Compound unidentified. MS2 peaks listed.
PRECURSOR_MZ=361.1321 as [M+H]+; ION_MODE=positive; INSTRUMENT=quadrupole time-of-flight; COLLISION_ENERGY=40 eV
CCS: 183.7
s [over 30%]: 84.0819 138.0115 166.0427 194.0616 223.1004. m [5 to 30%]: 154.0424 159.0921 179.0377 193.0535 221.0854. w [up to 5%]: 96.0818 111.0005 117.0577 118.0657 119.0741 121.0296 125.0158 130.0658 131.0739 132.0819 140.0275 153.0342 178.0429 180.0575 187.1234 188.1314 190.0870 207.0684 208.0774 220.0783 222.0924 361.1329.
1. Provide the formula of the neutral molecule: C19H21ClN2O3
2. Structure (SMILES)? O=C(O)c1ccccc1OCCN1CCN(c2ccccc2Cl)CC1
3. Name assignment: 2-{2-[4-(2-chlorophenyl)piperazin-1-yl]ethoxy}benzoic acid
